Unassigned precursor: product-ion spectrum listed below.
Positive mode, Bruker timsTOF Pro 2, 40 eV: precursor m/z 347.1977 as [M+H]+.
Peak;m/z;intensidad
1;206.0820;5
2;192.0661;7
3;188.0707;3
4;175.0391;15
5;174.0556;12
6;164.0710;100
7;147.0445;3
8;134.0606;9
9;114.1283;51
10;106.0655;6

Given [M+H]+, one obtains M = 347.1977 - 1.0073 = 346.1904 Da.
Within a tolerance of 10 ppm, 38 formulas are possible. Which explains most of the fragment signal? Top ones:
C19H26N2O4 +3.4 ppm, 92%
C14H24F2N6O2 -7.1 ppm, 80%
C12H23FN8O3 +7.8 ppm, 87%
C15H28FN4O2P -8.6 ppm, 80%
Best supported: C19H26N2O4, mass error +3.4 ppm, RDBE 8.
The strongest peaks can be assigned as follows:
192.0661 C10H10NO3+, loss of C9H17NO
175.0391 C10H7O3+, loss of C9H20N2O
174.0556 C10H8NO2+, loss of C9H19NO2
164.0710 C9H10NO2+, loss of C10H17NO2
134.0606 C8H8NO+, loss of C11H19NO3
114.1283 C7H16N+, loss of C12H11NO4
106.0655 C7H8N+, loss of C12H19NO4
Substructures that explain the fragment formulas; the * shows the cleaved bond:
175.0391 *C(=O)C(*)Cc1ccc2c(c1)OCO2
164.0710 *NC(*)Cc1ccc2c(c1)OCO2
114.1283 *N1CCCCCCC1
The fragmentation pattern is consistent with CC(=O)NC(Cc1ccc2c(c1)OCO2)C(=O)N1CCCCCCC1, formula C19H26N2O4.
